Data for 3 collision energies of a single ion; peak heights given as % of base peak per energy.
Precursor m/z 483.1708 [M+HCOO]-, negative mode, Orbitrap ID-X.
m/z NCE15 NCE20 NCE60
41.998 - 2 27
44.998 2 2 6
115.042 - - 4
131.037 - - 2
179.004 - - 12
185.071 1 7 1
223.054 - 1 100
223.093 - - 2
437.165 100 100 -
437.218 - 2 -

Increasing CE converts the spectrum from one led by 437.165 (C23H25N4O3S-) to one led by 223.054 (C10H11N2O2S-).
Formula	C23H26N4O3S
Smiles	CCn1c(C(=O)NCCc2c[nH]c3ccccc23)cc2cc(S(=O)(=O)N(C)C)ccc21
Name	5-(DIMETHYLSULFAMOYL)-1-ETHYL-N-[2-(1H-INDOL-3-YL)ETHYL]-1H-INDOLE-2-CARBOXAMIDE
